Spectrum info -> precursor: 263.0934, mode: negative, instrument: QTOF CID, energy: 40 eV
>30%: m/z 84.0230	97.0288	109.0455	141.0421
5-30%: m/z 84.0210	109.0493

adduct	[M-H]-
formula	C12H13FN4O2
smiles	Fc1ccccc1CCN(C)C(=O)c1nc(=O)[nH][nH]1
